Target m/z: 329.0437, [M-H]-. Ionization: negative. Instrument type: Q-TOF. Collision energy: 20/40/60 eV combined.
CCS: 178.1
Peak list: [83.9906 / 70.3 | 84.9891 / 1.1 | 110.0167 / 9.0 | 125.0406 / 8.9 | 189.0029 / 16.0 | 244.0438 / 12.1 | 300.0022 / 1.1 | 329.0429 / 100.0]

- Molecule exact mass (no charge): 330.0508
- What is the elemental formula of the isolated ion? C13H14FN2O3S2-
- Interpreted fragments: 189.0029 C7H6FO3S-; 125.0406 C7H6FO-; 83.9906 C3H2NS-
- State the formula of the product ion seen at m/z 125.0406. C7H6FO-
- For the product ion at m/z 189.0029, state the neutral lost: C6H8N2S
- MolecularFormula: C13H15FN2O3S2
- Count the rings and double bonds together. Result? 7
- Substructure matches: methoxy, sulfonamide, benzene ring, thiazole, aryl fluoride
- Elucidated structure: CCC(NS(=O)(=O)c1ccc(F)c(OC)c1)c1nccs1
- Proposed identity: 4-fluoro-3-methoxy-N-[1-(1,3-thiazol-2-yl)propyl]benzene-1-sulfonamide
